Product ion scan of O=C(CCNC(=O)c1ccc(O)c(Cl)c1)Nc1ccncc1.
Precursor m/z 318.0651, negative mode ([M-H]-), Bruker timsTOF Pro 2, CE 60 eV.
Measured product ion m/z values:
- 93.046 / 100 "C5H5N2-"
- 126.995 / 13 "C6H4ClO-"
- 151.992 / 9 "C7H3ClNO-"
- 170.003 / 4 "C7H5ClNO2-"
CCS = 179.3
